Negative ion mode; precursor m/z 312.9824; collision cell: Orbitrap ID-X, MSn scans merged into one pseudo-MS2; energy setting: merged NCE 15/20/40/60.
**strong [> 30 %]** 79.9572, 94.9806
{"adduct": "[M+Cl]-", "formula": "C6H14O8S2", "class": "Organic sulfonic acids and derivatives / Organosulfonic acids and derivatives", "smiles": "CS(=O)(=O)OCC(O)C(O)COS(C)(=O)=O", "name": "Treosulfan"}
